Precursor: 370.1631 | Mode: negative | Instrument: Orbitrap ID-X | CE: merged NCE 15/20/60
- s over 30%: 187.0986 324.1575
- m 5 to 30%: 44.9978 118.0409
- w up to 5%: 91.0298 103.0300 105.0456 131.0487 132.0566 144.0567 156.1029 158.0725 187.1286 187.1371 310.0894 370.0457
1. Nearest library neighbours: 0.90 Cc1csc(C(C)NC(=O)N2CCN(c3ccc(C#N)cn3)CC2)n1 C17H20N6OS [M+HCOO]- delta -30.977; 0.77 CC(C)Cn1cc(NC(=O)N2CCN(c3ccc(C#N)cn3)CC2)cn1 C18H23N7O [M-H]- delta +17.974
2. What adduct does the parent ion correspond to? [M+HCOO]-
3. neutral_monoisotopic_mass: 325.1651
4. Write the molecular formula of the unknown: C16H19N7O
5. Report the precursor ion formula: C17H20N7O3-
6. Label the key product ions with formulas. 324.1575 C16H18N7O-, 187.0986 C10H11N4-, 118.0409 C6H4N3-
7. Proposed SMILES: CCn1cc(NC(=O)N2CCN(c3ccc(C#N)cn3)CC2)cn1
